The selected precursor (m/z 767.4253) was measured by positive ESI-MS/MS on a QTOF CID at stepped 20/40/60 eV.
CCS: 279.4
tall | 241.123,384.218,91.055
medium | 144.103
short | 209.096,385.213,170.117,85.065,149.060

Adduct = [2M+H]+
Formula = C23H29NO4
Fragments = 384.218 C23H30NO4+, 241.123 C16H17O2+, 209.096 C15H13O+, 144.103 C7H14NO2+, 91.055 C7H7+
Diagnostic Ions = 91.055 = benzyl/tropylium
Smiles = COc1cc(C(C)NC(=O)CC2CCCCO2)ccc1OCc1ccccc1
